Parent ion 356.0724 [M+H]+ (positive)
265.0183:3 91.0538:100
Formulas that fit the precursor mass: C9H15ClF5N5S (-1.6 ppm), C10H13F3N5O4P (-1.7 ppm), C17H14ClN5S (-2.0 ppm), C13H20F2NO2PS2 (+2.8 ppm); 59 CHNOPSFCl formulas within 5 ppm. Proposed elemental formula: C17H14ClN5S. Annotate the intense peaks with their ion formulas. 91.0538 C7H7+. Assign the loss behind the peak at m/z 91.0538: C10H8ClN5S. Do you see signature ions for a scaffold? 91.0538 = benzyl/tropylium. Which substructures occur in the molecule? aniline nitrogen, thioether, benzene ring, aryl chloride. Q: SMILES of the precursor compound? Clc1cccc(N2C=Nn3c(nnc3SCc3ccccc3)C2)c1. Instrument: Orbitrap ID-X. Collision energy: NCE 45%.
